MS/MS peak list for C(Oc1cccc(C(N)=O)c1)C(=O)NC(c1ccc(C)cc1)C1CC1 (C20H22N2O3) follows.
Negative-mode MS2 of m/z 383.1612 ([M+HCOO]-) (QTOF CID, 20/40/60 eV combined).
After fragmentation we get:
strong (>30%): 136.0405 279.1503 337.1550
medium (5-30%): 176.0358 187.0881
weak (<5%): 135.0575 193.0618
Collision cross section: 191.0
